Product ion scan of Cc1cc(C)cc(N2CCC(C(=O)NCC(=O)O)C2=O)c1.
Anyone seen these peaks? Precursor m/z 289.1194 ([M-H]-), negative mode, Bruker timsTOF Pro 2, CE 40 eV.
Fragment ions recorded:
LARGE (> 30 %): 74.025 [C2H4NO2-] | MEDIUM (5–30 %): 100.004 [C3H2NO3-], 160.114 [C11H14N-], 188.108 [C12H14NO-] | SMALL (≤ 5 %): 120.082 [C8H10N-]
CCS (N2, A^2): 174.7
